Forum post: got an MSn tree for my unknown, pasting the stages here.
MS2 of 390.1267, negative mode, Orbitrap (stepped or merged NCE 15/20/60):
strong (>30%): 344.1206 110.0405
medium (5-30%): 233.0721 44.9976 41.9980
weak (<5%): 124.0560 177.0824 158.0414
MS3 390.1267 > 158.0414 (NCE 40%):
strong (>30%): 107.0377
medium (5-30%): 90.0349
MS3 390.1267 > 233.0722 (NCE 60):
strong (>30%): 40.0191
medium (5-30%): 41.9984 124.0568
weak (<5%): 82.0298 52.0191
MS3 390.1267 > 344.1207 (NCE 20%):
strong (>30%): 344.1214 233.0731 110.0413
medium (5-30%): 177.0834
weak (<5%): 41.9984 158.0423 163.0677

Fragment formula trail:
C19H18F2N3O4- -(C9H13FN2O4)-> C10H5FN-
C19H18F2N3O4- -(CH2O2)-> C18H16F2N3O2-
Which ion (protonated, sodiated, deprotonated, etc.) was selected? [M+HCOO]-
Write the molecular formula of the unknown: C18H17F2N3O2
Structure, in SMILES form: Cc1cc(N2CCC(NC(=O)Nc3ccc(F)cc3)C2=O)ccc1F
Name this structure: 3-[1-(4-FLUORO-3-METHYLPHENYL)-2-OXOPYRROLIDIN-3-YL]-1-(4-FLUOROPHENYL)UREA
